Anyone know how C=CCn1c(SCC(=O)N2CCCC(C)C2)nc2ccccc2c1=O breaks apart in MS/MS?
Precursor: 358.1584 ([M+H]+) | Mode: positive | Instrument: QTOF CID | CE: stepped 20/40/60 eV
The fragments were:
TALL, above 30% of base peak	259.0542
MEDIUM, 5-30%	132.0449; 219.0227; 261.0515
SHORT, below 5%	98.0968; 162.0011; 172.0767; 191.0275
